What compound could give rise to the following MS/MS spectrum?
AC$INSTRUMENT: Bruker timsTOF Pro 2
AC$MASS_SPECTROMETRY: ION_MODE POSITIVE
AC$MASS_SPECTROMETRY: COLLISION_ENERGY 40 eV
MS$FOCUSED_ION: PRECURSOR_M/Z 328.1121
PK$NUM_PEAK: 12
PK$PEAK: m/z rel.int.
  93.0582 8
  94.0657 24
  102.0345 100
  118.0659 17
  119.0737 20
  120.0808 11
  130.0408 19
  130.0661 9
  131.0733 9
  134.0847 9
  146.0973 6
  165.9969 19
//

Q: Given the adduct [M+H]+, what is the neutral mass? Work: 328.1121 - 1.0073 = 327.1048 Da.
Accurate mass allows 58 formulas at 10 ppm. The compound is C17H17N3O2S (+2.1 ppm, 11 rings plus double bonds).
Fragment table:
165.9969 C7H4NO2S+, loss of C10H14N2
134.0847 C8H10N2+, loss of C9H8NO2S
131.0733 C9H9N+, loss of C8H9N2O2S
130.0661 C9H8N+, loss of C8H10N2O2S
120.0808 C8H10N+, loss of C9H8N2O2S
119.0737 C8H9N+, loss of C9H9N2O2S
118.0659 C8H8N+, loss of C9H10N2O2S
102.0345 C7H4N+, loss of C10H14N2O2S
94.0657 C6H8N+, loss of C11H10N2O2S
Fragment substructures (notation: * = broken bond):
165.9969 *S(=O)(=O)c1ccc(C#N)cc1
102.0345 *c1ccc(C#N)cc1
94.0657 *Nc1ccccc1
Annotated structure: 4-{[3-(phenylamino)pyrrolidin-1-yl]sulfonyl}benzonitrile (C17H17N3O2S), N#Cc1ccc(S(=O)(=O)N2CCC(Nc3ccccc3)C2)cc1
